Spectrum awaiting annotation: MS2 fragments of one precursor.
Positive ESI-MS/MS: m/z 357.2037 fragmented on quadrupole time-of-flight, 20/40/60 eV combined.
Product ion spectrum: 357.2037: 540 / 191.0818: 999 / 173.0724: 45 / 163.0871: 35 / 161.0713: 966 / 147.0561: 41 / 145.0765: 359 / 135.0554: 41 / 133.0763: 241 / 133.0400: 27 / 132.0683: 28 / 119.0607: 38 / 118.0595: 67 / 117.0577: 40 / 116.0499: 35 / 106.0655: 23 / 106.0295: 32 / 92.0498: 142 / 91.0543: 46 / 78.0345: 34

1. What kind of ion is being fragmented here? [M+H]+
2. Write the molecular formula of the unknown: C18H24N6O2
3. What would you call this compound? 4-{3-[4-(5-methyl-1H-pyrazol-3-yl)piperazine-1-carbonyl]pyridin-2-yl}morpholine
4. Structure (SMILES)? Cc1cc(N2CCN(C(=O)c3cccnc3N3CCOCC3)CC2)n[nH]1
